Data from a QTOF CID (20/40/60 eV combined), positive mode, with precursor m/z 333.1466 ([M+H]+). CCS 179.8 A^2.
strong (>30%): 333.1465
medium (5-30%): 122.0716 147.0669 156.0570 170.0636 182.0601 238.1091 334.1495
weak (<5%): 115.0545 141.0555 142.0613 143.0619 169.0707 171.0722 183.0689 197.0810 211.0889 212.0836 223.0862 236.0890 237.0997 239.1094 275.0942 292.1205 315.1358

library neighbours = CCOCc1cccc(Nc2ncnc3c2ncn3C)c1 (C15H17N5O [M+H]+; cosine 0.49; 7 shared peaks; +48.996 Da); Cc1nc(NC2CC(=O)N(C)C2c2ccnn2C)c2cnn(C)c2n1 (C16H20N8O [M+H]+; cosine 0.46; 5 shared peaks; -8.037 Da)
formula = C18H16N6O
fragments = 238.1091 C13H12N5+; 147.0669 C7H7N4+
rdbe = 14
smiles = Cc1nc(Nc2cccc(Oc3ccccn3)c2)c2cnn(C)c2n1
